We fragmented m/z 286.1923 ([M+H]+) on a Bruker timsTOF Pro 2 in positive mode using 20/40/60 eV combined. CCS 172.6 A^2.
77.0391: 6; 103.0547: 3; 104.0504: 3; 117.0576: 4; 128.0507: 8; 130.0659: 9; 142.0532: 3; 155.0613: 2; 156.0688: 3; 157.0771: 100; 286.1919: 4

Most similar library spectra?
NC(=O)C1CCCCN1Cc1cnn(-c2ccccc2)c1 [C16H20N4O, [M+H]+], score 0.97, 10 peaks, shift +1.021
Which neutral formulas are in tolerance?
C17H23N3O (+3.2 ppm), C7H24FN9S (-3.2 ppm), C16H28ClNO (-3.2 ppm), C10H20FN9 (+8.6 ppm); 11 CHNOPSFCl formulas within 10 ppm
Which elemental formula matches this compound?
C17H23N3O
What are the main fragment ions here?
157.0771 C10H9N2+, 128.0507 C9H6N+, 77.0391 C6H5+
Peaks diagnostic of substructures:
77.0391 = phenyl
Identify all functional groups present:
alcohol, tertiary amine, benzene ring, piperidine, pyrazole
Output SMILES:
CC(O)C1CCCCN1Cc1cnn(-c2ccccc2)c1
